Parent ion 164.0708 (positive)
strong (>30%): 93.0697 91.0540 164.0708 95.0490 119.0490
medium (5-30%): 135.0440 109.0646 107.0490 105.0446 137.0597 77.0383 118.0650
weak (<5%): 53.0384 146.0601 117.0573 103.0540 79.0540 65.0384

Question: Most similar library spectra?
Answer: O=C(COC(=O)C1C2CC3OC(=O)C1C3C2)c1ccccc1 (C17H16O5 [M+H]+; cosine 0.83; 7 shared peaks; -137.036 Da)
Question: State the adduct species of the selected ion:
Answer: [M+H]+
Question: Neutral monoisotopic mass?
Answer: 163.0633
Question: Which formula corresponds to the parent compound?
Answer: C9H9NO2
Question: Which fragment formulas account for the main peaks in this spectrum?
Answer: 95.0490 C6H7O+; 93.0697 C7H9+; 91.0540 C7H7+
Question: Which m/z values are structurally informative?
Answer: 91.0540 = benzyl/tropylium; 77.0383 = phenyl
Question: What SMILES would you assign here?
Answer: O=C(O)c1ccc2c(c1)CNC2
Question: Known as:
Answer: Isoindoline-5-carboxylic acid
Question: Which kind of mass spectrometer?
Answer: Orbitrap ID-X
Question: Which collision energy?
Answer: NCE 45
